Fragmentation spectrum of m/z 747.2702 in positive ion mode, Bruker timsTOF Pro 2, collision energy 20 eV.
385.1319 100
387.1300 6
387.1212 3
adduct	[2M+Na]+
neutral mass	362.1413
formula	C17H22N4O3S
